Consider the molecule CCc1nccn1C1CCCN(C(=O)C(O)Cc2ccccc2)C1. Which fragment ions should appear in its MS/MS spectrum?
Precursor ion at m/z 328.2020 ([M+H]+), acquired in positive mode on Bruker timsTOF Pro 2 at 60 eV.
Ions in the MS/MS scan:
 mass/charge           RA   Annotation
      84.082          999      C5H10N+
     103.055          433        C8H7+
      77.040          124        C6H5+
      97.077           55      C5H9N2+
      82.066           52       C5H8N+
      82.053           45      C4H6N2+
      91.055           43        C7H7+
      79.056           29        C6H7+
      82.030           27      C4H4NO+
     121.065           24       C8H9O+
